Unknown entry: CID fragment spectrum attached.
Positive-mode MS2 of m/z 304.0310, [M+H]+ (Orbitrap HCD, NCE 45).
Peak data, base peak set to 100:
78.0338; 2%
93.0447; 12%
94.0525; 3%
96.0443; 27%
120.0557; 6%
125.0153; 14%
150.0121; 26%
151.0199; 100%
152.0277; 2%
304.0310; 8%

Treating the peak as [M+H]+ leaves a neutral of 304.0310 - 1.0073 = 303.0237 Da.
formula_candidates=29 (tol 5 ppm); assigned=C14H10ClN3OS; error=+1.4 ppm; rdbe=11
Given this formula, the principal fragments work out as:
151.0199 C6H5N3S+, loss of C8H6ClO
150.0121 C6H4N3S+, loss of C8H7ClO
125.0153 C7H6Cl+, loss of C7H5N3OS; chlorobenzyl
120.0557 C6H6N3+, loss of C8H5ClOS
Fragment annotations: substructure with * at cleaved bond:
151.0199 *Sc1nnc2ccccn12
150.0121 *Sc1nnc2ccccn12
120.0557 *c1nnc2ccccn12
Identified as O=C(CSc1nnc2ccccn12)c1ccc(Cl)cc1 (molecular formula C14H10ClN3OS).
